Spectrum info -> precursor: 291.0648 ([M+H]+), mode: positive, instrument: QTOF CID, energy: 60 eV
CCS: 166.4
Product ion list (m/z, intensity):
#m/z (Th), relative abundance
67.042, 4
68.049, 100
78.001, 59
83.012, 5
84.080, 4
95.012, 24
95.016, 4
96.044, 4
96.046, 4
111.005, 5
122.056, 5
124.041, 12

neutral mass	290.0573
precursor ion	C10H15N2O6S+
fragments	124.041 C6H6NO2+; 96.044 C5H6NO+; 95.012 C5H3O2+; 83.012 C4H3O2+; 78.001 CH4NOS+; 68.049 C4H6N+; 67.042 C4H5N+
formula	C10H14N2O6S
rdbe	5
groups	carboxylic acid, amide, sulfonamide, furan
smiles	CNS(=O)(=O)c1ccc(C(=O)NCCCC(=O)O)o1
